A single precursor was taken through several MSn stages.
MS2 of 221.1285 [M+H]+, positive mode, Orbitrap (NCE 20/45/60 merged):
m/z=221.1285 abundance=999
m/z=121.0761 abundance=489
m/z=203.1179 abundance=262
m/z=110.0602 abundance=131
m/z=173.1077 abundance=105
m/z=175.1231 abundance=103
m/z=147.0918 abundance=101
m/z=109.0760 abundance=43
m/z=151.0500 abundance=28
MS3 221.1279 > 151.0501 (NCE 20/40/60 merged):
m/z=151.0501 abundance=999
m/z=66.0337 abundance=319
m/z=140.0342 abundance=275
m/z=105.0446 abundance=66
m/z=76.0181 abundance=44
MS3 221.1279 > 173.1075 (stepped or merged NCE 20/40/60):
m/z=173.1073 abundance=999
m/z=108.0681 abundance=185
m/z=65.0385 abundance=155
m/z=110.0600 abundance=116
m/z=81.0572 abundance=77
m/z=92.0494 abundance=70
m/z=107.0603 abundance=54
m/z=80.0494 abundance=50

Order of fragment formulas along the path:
C12H17N2O2+ -(CH4O2)-> C11H13N2+
Which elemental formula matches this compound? C12H16N2O2
Tentative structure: Cc1ccc(N2CCC(C(=O)O)CC2)nc1
